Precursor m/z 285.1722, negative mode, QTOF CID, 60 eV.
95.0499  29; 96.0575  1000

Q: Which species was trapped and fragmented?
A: [M-H]-
Q: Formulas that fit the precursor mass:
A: C16H22N4O (+0.4 ppm), C13H23FN4O2 (-3.6 ppm), C16H27FOS (+9.8 ppm); 11 CHNOPSFCl formulas within 10 ppm
Q: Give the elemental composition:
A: C16H22N4O
Q: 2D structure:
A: Cc1ccc(NC(=O)CC(C)n2nc(C)nc2C)c(C)c1
